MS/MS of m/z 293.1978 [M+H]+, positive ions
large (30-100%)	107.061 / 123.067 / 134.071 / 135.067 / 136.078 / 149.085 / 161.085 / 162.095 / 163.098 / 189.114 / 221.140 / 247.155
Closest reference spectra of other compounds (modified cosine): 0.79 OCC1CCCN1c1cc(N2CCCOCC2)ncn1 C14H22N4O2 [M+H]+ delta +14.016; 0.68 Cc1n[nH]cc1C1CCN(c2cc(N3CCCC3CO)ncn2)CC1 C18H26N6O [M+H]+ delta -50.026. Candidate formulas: C15H24N4O2 (+2.0 ppm), C10H25ClN8 (+5.0 ppm), C14H28O6 (+6.6 ppm), C8H21FN10O (+7.3 ppm); 10 CHNOPSFCl formulas within 10 ppm. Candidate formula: C15H24N4O2. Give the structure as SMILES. CC1CN(c2cc(N3CCCC3CO)ncn2)CCCO1. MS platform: Bruker timsTOF Pro 2. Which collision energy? 60 eV. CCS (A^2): 171.5.
